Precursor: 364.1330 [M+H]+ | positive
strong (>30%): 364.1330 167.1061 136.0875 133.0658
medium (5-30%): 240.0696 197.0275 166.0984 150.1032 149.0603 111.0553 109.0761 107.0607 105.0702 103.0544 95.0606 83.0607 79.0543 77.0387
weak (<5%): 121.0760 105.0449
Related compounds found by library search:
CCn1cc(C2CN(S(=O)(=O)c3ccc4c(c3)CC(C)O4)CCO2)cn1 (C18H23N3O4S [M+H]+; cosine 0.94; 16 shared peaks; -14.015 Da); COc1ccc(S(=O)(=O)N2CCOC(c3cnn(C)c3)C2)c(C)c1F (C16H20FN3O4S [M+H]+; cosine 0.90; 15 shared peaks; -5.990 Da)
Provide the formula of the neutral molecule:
C17H21N3O4S
Write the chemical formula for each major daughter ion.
197.0275 C9H9O3S+; 166.0984 C8H12N3O+; 150.1032 C8H12N3+; 136.0875 C7H10N3+; 133.0658 C9H9O+; 109.0761 C6H9N2+; 107.0607 C6H7N2+; 79.0543 C6H7+
What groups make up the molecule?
sulfonamide, benzene ring, morpholine, pyrazole
Putative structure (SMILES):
CC1Cc2cc(S(=O)(=O)N3CCOC(c4cnn(C)c4)C3)ccc2O1
MS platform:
Bruker timsTOF Pro 2
Energy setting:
stepped 20/40/60 eV
Collision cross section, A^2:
189.8
